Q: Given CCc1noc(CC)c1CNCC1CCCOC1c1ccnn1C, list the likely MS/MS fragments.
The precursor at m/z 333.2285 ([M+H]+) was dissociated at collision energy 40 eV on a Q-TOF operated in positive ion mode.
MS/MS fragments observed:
mz,intensity,formula
82.066,14,C5H8N+
95.061,4,C5H7N2+
110.061,100,C6H8NO+
138.092,13,C8H12NO+
149.108,2,C9H13N2+
167.119,55,C9H15N2O+
179.118,3,C10H15N2O+
304.202,5,C17H26N3O2+
